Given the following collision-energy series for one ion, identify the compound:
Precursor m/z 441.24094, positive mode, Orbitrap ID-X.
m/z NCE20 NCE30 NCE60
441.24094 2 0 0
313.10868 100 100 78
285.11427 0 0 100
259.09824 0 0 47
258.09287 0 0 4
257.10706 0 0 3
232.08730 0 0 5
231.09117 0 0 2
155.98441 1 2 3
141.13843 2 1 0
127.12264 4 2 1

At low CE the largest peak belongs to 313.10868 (C19H13N4O+); by high CE, 285.11427 (C18H13N4+) is largest.
ADDUCT: [M+H]+
FRAGMENTS: 313.10868 C19H13N4O+, 285.11427 C18H13N4+
FORMULA: C26H28N6O
CLASS: Organoheterocyclic compounds > Benzopyrazoles > Indazoles
SMILES: CC(C)N1CCN(Cc2cnc(-c3cc(-c4cccc5[nH]ccc45)cc4[nH]ncc34)o2)CC1
NAME: nemiralisib
